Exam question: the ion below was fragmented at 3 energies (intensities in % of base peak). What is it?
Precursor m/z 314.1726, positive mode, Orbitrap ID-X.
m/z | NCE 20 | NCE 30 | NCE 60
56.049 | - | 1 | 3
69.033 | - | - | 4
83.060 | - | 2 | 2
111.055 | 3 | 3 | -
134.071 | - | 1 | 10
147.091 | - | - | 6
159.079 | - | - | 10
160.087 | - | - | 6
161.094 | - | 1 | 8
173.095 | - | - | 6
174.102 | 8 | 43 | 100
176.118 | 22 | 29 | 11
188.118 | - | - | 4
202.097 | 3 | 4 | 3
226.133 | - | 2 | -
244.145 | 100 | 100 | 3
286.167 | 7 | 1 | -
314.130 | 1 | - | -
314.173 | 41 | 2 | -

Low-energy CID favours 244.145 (C14H18N3O+), whereas high-energy CID favours 174.102 (C10H12N3+).
Q: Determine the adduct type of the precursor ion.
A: [M+H]+
Q: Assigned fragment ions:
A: 244.145 C14H18N3O+, 176.118 C10H14N3+, 174.102 C10H12N3+, 134.071 C7H8N3+
Q: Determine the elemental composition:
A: C15H19N7O
Q: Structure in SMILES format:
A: CC(C)c1nc2ccc(NC(=O)CCCn3cnnn3)cc2[nH]1
